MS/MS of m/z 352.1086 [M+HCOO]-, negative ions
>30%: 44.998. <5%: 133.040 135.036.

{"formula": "C13H17N5O2S", "precursor_ion": "C14H18N5O4S-", "groups": "sulfonamide; pyridine; pyrrolidine; pyrimidine", "smiles": "CN(C1CCN(c2ncnc3ncccc23)C1)S(C)(=O)=O", "name": "N-methyl-N-(1-{pyrido[2,3-d]pyrimidin-4-yl}pyrrolidin-3-yl)methanesulfonamide", "instrument": "Orbitrap ID-X", "collision_energy": "NCE 60%"}
